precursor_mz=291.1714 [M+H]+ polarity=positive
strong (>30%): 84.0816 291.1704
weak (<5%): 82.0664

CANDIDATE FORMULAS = C16H22N2O3 (+3.7 ppm), C10H23N6O2P (+7.3 ppm), C13H26N2O3S (-7.9 ppm), C11H22F4N2O2 (+8.2 ppm); 16 CHNOPSFCl formulas within 10 ppm
FORMULA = C16H22N2O3
NAME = methyl (2S)-2-{[(2R)-1-methylpyrrolidin-2-yl]formamido}-3-phenylpropanoate
SMILES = COC(=O)C(Cc1ccccc1)NC(=O)C1CCCN1C
INSTRUMENT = Bruker timsTOF Pro 2
COLLISION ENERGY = 20 eV
CCS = 169.1
